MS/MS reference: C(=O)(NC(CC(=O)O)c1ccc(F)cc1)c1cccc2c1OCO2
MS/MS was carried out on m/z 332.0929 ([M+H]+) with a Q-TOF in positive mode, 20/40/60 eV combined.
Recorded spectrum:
{97.046, 21} <C6H6F+>, {121.029, 4}, {125.041, 44}, {149.025, 100},
{166.051, 71}, {272.072, 7} <C15H11FNO3+>
Ion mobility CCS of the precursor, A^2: 172.0
